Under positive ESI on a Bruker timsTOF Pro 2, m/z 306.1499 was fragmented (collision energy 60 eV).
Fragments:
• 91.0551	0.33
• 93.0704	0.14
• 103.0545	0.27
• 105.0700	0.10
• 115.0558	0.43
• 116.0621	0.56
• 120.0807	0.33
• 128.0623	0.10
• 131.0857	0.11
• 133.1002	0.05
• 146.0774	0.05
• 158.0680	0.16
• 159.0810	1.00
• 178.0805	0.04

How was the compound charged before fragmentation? [M+H-CH3OH]+. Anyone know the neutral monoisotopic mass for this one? 337.1678. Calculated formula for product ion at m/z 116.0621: C9H8+. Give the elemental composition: C21H23NO3. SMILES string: COC(CNC(=O)Cc1coc2cc(C)c(C)cc12)c1ccccc1. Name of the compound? 2-(5,6-dimethyl-1-benzofuran-3-yl)-N-(2-methoxy-2-phenylethyl)acetamide.
